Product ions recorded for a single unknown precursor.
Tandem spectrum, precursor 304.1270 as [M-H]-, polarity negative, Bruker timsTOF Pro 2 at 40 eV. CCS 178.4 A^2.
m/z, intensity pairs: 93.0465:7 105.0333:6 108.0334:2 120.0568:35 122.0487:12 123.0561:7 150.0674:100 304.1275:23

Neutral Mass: 305.1340
Precursor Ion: C16H16F2N3O-
Fragments: 150.0674 C7H8N3O-, 123.0561 C6H7N2O-, 122.0487 C6H6N2O-, 120.0568 C6H6N3-
Formula: C16H17F2N3O
Rdbe: 9
Groups: amide, benzene ring, pyrazole, aryl fluoride
Smiles: C1C(Cc2ccc(F)c(F)c2)CN1C(=O)c1cn[nH]c1CC
